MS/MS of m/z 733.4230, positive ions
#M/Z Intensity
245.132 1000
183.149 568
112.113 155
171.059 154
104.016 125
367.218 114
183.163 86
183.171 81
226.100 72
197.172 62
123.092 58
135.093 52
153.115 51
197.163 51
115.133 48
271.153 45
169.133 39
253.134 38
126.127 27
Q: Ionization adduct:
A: [2M+H]+
Q: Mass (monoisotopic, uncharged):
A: 366.2089
Q: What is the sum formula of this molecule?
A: C18H30N4O2S
Q: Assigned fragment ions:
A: 245.132 C11H21N2O2S+; 226.100 C10H16N3OS+; 183.149 C10H19N2O+; 112.113 C7H14N+; 104.016 C3H6NOS+
Q: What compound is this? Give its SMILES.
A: CCn1cc(C2CS(=O)CCN2CC(=O)N2C(C)CCCC2C)cn1
Q: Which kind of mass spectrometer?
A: Bruker timsTOF Pro 2
Q: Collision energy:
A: 60 eV
Q: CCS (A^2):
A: 276.6
